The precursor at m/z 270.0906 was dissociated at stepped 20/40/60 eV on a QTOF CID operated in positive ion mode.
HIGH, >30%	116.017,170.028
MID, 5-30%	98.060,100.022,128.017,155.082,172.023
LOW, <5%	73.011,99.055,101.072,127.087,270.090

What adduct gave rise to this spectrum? [M+H]+. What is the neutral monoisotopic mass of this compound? 269.0834. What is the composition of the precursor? C11H16N3O3S+. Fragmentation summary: 170.028 C7H8NO2S+; 155.082 C7H11N2O2+; 116.017 C4H6NOS+; 100.022 C4H6NS+; 98.060 C5H8NO+. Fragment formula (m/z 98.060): C5H8NO+. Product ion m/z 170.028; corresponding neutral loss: C4H8N2O. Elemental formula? C11H15N3O3S. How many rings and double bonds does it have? 6. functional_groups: amide; lactam; piperazine; thiazole. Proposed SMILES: Cc1csc(=O)n1CCC(=O)N1CCNC(=O)C1.
